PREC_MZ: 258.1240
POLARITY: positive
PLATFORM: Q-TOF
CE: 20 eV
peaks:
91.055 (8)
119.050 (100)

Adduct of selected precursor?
[M+H]+
Formulas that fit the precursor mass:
C14H15N3O2 (+1.2 ppm), C8H21Cl2N5 (-2.6 ppm), C12H20NO3P (-5.3 ppm); 17 CHNOPSFCl formulas within 10 ppm
Neutral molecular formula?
C14H15N3O2
What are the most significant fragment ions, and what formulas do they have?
119.050 C8H7O+, 91.055 C7H7+
The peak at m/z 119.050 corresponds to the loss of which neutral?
C6H9N3O
In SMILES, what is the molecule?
Cc1ccccc1C(=O)NC1(c2ncon2)CCC1
